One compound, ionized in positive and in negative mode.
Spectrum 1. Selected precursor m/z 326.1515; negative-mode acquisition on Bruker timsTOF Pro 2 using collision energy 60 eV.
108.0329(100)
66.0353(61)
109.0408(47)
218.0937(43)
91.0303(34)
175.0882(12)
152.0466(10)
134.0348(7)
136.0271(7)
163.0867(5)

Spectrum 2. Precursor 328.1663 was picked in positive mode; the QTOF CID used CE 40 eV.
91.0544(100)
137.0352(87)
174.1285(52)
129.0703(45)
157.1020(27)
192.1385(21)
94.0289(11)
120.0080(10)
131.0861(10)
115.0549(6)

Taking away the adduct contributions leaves 327.1588 from 326.1515 as [M-H]-; 327.1590 from 328.1663 as [M+H]+.
FORMULA: C18H21N3O3
FRAGMENTS: from the [M+H]+ precursor, 174.1285 C12H16N+, 157.1020 C12H13+, 137.0352 C6H5N2O2+, 129.0703 C10H9+, 91.0544 C7H7+
SMILES: NC(=O)c1c[nH]c(C(=O)N2CCCC2(CO)Cc2ccccc2)c1
